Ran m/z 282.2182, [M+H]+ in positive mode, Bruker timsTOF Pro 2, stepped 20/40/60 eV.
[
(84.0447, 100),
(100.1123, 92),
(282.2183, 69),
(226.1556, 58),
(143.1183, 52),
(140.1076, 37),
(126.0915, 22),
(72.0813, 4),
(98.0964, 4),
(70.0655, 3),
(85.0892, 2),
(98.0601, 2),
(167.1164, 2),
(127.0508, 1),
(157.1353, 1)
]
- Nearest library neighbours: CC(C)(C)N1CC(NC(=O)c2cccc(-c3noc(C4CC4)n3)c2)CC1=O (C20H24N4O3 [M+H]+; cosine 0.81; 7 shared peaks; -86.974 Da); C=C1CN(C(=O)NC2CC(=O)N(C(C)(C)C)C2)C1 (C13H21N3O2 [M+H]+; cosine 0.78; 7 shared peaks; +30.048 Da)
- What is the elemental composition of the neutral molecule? C15H27N3O2
- What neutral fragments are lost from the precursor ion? C4H8 (butene) to 226.1556
- SMILES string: C=C(C)CN(CC)C(=O)NC1CC(=O)N(C(C)(C)C)C1
